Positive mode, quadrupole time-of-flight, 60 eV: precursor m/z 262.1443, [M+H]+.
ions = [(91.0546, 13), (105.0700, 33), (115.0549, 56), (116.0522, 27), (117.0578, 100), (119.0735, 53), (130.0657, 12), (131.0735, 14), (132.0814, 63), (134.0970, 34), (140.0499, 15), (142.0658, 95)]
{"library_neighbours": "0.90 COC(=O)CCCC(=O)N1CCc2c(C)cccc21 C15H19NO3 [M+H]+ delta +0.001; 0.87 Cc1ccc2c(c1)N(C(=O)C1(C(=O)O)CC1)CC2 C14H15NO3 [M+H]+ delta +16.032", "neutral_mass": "261.1365", "candidate_formulas": "C8H19N7OS (-0.6 ppm), C15H19NO3 (+2.0 ppm), C13H21F2NS (+2.9 ppm), C9H20N5O2P (+6.0 ppm), C10H19F4NO2 (+7.0 ppm); 9 CHNOPSFCl formulas within 10 ppm", "formula": "C15H19NO3", "fragments": "142.0658 C10H8N+, 132.0814 C9H10N+, 119.0735 C8H9N+, 117.0578 C8H7N+, 115.0549 C9H7+", "groups": "ester; amide; methoxy; benzene ring", "smiles": "COC(=O)CCCC(=O)N1CCc2cc(C)ccc21"}
